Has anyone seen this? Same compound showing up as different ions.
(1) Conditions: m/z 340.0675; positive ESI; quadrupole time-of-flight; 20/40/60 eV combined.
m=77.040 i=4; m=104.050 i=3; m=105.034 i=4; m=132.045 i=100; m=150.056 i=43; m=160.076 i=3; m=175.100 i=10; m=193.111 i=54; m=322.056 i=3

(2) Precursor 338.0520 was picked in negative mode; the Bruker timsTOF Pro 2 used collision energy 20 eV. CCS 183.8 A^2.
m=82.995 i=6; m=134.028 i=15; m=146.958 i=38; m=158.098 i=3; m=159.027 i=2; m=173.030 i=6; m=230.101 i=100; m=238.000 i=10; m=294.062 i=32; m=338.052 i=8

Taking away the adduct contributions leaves 339.0602 from 340.0675 as [M+H]+, 339.0593 from 338.0520 as [M-H]-.
Molecular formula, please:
C15H17NO4S2
Which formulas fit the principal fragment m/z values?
from the [M-H]- precursor, 294.062 C14H16NO2S2-; 238.000 C10H8NO2S2-; 146.958 C4H3O2S2-; 134.028 C4H8NO2S-; 82.995 C4H3S-
In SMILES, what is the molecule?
CCCCN(c1ccccc1C(=O)O)S(=O)(=O)c1ccsc1
Compound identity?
2-(N-butylthiophene-3-sulfonamido)benzoic acid
